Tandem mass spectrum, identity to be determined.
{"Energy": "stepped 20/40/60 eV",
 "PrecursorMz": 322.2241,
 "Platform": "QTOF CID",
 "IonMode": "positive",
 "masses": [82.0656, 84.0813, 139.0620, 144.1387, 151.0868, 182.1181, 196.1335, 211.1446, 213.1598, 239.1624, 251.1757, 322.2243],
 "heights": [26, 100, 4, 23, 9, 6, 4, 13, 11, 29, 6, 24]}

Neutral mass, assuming [M+H]+: 322.2241 - 1.0073 = 321.2168 Da.
Entry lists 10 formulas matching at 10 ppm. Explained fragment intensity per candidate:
C16H27N5O2 +1.1 ppm, 100%
C11H28ClN9 +3.7 ppm, 95%
C14H26F3N5 +8.7 ppm, 86%
Best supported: C16H27N5O2, mass error +1.1 ppm, RDBE 6.
Peak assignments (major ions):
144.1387 C8H18NO+, loss of C8H10N4O
139.0620 C5H7N4O+, loss of C11H21NO
84.0813 C5H10N+, loss of C11H18N4O2; tetrahydropyridinium (piperidine type)
82.0656 C5H8N+, loss of C11H20N4O2
Fragments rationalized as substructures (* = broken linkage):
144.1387 *N1CCOCC1CC(C)C
84.0813 *C1CCNCC1
82.0656 *C1CCNCC1
Thus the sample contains 3-(2-methylpropyl)-4-[1-(piperidin-4-yl)-1H-1,2,3-triazole-4-carbonyl]morpholine (C16H27N5O2), drawn as CC(C)CC1COCCN1C(=O)c1cn(C2CCNCC2)nn1.
